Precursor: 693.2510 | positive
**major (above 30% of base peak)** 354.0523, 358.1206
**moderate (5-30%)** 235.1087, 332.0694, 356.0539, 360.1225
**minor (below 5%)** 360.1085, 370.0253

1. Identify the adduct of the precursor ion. [2M+Na]+
2. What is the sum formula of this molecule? C16H21N3O3S
3. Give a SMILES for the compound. N#Cc1cccc(CS(=O)(=O)NCCCN2CCCCC2=O)c1
4. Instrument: Bruker timsTOF Pro 2
5. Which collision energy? 40 eV
6. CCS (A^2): 245.4
